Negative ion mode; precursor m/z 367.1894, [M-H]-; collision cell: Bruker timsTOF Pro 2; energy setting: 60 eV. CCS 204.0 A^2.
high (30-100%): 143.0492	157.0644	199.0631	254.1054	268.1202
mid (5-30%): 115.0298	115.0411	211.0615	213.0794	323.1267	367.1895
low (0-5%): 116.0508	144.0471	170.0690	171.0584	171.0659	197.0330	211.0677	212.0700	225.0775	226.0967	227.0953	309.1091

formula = C19H24N6O2
smiles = [nH]1ncnc1-c1ccc(C(=O)N2CCN3C(=O)N(CC(C)C)CC3C2)cc1
